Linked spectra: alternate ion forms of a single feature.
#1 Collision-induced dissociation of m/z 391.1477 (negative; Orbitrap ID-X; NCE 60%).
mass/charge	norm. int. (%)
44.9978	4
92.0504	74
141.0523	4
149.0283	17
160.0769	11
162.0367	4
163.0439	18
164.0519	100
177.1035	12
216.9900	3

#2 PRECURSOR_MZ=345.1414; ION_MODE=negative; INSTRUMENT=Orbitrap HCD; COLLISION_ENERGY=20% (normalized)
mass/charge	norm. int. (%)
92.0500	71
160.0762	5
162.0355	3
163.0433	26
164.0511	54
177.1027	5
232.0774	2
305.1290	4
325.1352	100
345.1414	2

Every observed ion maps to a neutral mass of 346.1495 from 391.1477 as [M+HCOO]-; 346.1487 from 345.1414 as [M-H]-.
{"formula": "C19H20F2N2O2", "fragments": "from the [M+HCOO]- precursor, 177.1035 C10H13N2O-, 164.0519 C9H7FNO-, 163.0439 C9H6FNO-, 149.0283 C8H4FNO-, 92.0504 C6H6N-", "smiles": "CC(C(=O)NC(C)(C)C(=O)Nc1ccccc1)c1c(F)cccc1F"}
